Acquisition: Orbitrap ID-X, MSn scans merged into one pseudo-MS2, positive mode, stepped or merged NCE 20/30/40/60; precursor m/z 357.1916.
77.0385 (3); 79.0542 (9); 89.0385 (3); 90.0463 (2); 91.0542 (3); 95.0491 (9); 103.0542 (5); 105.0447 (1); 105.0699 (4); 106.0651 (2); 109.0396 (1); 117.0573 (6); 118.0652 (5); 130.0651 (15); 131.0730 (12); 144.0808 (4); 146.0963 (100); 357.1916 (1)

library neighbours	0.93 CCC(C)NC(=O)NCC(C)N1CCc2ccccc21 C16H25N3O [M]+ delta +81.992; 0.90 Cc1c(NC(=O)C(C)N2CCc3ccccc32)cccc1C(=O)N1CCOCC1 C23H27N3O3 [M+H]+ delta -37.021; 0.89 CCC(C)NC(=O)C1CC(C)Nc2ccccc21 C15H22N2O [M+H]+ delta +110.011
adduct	[M+H]+
formula	C19H24N4O3
fragments	146.0963 C10H12N+, 131.0730 C9H9N+, 130.0651 C9H8N+, 118.0652 C8H8N+, 117.0573 C8H7N+, 105.0699 C8H9+, 103.0542 C8H7+, 79.0542 C6H7+
diagnostic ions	91.0542 = benzyl/tropylium, 77.0385 = phenyl
smiles	O=C(C(C)N1CCc2ccccc21)N1CC(O)CC1c1nnc(CC)o1
